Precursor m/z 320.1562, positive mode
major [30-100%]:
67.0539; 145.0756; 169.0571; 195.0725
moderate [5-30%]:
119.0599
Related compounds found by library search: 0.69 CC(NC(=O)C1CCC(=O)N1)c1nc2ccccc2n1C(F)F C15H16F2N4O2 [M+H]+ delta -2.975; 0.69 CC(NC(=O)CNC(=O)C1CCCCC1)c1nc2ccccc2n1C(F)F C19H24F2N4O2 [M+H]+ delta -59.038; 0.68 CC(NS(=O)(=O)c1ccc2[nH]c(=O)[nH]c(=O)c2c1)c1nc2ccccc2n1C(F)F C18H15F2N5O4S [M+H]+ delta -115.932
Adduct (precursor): [M+H]+
Q: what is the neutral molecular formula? C17H19F2N3O
Main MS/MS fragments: 169.0571 C8H7F2N2+, 145.0756 C9H9N2+, 67.0539 C5H7+
Candidate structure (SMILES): CC(NC(=O)CC1C=CCC1)c1nc2ccccc2n1C(F)F
Which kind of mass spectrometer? Orbitrap ID-X
Collision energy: 60% (normalized)
